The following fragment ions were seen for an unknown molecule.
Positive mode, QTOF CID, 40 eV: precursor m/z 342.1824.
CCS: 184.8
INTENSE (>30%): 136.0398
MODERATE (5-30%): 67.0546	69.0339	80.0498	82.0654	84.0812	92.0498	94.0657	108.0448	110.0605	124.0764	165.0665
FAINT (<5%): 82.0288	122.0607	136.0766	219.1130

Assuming [M+H]+, what neutral mass results? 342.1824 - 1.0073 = 341.1751 Da.
Even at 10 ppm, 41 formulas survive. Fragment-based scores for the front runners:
C16H24FN3O4 +0.1 ppm, 100%
C19H23N3O3 +3.5 ppm, 100%
C14H24ClN7O +6.0 ppm, 100%
C16H27N3O3S -6.4 ppm, 100%
Rather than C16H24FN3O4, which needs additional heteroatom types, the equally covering C19H23N3O3 is selected (+3.5 ppm, RDBE 10).
Diagnostic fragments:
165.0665 C8H9N2O2+, loss of C11H15NO
136.0398 C7H6NO2+, loss of C12H18N2O
124.0764 C7H10NO+, loss of C12H14N2O2
110.0605 C6H8NO+, loss of C13H16N2O2
92.0498 C6H6N+, loss of C13H18N2O3
82.0654 C5H8N+, loss of C14H16N2O3
69.0339 C4H5O+, loss of C15H19N3O2
Fragment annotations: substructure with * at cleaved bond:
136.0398 *C(=O)c1cc(C2CC2)on1
124.0764 *Nc1cccc(OC)c1
110.0605 *c1cc(C2CC2)on1
92.0498 *Nc1cccc(*)c1
What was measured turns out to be C1CC(Nc2cccc(OC)c2)CCN1C(=O)c1cc(C2CC2)on1, i.e. C19H23N3O3.
